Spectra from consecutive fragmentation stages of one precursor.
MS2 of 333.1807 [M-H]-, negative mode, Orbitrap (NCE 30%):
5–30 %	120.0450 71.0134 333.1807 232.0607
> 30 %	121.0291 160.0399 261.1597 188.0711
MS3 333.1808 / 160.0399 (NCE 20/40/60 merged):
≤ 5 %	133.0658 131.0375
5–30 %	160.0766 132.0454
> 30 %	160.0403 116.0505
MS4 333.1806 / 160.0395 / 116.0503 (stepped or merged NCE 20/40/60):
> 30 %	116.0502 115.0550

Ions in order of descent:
C18H25N2O4-, minus C9H19NO2 gives C9H6NO2-, minus CO2 gives C8H6N-
Question: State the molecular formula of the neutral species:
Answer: C18H26N2O4
Question: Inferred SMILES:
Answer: CCCN(CCC)C(=O)C(CCC(=O)O)NC(=O)c1ccccc1
Question: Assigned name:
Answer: proglumide
